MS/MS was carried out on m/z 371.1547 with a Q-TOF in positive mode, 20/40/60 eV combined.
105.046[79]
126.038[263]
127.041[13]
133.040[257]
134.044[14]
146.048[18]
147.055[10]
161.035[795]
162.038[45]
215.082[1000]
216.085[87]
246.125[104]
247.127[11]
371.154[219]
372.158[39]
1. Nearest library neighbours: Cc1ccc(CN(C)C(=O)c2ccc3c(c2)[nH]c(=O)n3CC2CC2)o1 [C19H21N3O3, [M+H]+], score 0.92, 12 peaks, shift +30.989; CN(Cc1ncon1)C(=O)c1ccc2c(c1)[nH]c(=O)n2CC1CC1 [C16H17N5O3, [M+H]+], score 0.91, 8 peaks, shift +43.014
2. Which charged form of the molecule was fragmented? [M+H]+
3. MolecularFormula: C19H22N4O2S
4. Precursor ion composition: C19H23N4O2S+
5. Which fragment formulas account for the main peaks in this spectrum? 246.125 C13H16N3O2+, 215.082 C12H11N2O2+, 161.035 C8H5N2O2+, 133.040 C7H5N2O+, 126.038 C6H8NS+, 105.046 C6H5N2+
6. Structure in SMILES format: Cc1csc(CCN(C)C(=O)c2ccc3c(c2)[nH]c(=O)n3CC2CC2)n1
